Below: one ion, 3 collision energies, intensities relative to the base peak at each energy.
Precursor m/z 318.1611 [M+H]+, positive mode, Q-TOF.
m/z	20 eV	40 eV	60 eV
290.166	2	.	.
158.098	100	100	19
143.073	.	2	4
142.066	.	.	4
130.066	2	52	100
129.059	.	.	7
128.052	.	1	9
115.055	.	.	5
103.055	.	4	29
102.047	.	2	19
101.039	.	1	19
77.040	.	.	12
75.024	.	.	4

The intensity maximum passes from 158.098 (C11H12N+) at low energy to 130.066 (C9H8N+) at high energy.
Fragments	158.098 C11H12N+, 130.066 C9H8N+, 103.055 C8H7+, 102.047 C8H6+, 101.039 C8H5+, 77.040 C6H5+
Formula	C20H19N3O
Smiles	C#Cc1cccc(N(CC)Cc2nnc(-c3ccc(C)cc3)o2)c1
